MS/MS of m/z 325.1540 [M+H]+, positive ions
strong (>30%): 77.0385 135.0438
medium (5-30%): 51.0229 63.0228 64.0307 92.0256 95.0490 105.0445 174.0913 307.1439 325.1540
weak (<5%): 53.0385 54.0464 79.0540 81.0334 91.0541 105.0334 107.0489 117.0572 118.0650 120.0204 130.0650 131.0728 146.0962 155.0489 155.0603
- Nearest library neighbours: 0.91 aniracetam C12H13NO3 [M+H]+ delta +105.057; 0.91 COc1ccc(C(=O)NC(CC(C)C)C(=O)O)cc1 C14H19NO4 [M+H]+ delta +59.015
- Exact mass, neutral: 324.1474
- Possible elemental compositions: C13H21N6O2P (+1.1 ppm), C19H20N2O3 (-2.1 ppm), C12H17FN8O2 (+2.7 ppm); 22 CHNOPSFCl formulas within 5 ppm
- Proposed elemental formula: C19H20N2O3
- Ring/double-bond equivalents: 11
- Enter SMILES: COc1ccccc1C(=O)NC1CCN(c2ccc(C)cc2)C1=O
- Which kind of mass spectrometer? Orbitrap ID-X, MSn scans merged into one pseudo-MS2
- CE: merged NCE 20/30/40/60
